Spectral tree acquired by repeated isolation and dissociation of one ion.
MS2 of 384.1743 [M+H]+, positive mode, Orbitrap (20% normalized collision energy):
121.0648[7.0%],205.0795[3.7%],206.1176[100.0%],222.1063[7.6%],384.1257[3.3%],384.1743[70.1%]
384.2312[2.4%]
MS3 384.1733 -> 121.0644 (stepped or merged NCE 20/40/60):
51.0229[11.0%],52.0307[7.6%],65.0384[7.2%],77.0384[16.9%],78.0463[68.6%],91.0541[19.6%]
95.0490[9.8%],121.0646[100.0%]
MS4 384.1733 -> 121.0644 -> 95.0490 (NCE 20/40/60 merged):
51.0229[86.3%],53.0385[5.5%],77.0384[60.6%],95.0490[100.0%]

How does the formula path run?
C21H26N3O2S+ -(C13H17N3OS)-> C8H9O+ -(C2H2)-> C6H7O+
{"formula": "C21H25N3O2S", "smiles": "COc1ccc(CCC(=O)NCCn2nc(C)c(-c3cccs3)c2C)cc1"}
